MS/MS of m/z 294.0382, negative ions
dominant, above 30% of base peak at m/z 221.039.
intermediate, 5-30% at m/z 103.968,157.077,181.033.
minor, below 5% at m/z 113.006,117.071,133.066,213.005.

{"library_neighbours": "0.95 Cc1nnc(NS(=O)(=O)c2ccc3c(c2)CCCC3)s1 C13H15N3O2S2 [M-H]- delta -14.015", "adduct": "[M-H]-", "neutral_mass": "295.0449", "formula": "C12H13N3O2S2", "smiles": "Cc1nnc(NS(=O)(=O)c2ccc3c(c2)CCC3)s1", "instrument": "Bruker timsTOF Pro 2", "collision_energy": "40 eV", "ccs": "168.9"}
